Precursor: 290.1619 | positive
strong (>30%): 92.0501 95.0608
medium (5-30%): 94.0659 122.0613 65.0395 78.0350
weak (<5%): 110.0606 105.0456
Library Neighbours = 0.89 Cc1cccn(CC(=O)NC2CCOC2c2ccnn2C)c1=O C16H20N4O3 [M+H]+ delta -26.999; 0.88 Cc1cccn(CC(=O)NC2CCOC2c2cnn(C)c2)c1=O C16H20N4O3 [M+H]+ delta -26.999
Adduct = [M+H]+
Candidate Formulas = C14H19N5O2 (+2.6 ppm), C8H21F2N5O4 (-5.3 ppm), C11H23N5O2S (-9.1 ppm), C9H17F2N9 (-9.9 ppm); 13 CHNOPSFCl formulas within 10 ppm
Formula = C14H19N5O2
Groups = methoxy; urea; pyridine; pyrazole
Smiles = COc1ncccc1CNC(=O)N(C)Cc1cnn(C)c1
Name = 1-[(2-methoxypyridin-3-yl)methyl]-3-methyl-3-[(1-methyl-1H-pyrazol-4-yl)methyl]urea
Instrument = Bruker timsTOF Pro 2
Collision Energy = 60 eV
Ccs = 165.9
